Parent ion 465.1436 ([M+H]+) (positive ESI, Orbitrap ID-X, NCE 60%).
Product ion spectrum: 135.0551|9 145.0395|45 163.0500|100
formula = C23H21ClN6O3
smiles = COCCOc1nc(-c2ccc(Cl)nc2)nc2c1CN(C(=O)c1ncn3ccccc13)CC2
name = THPP-1
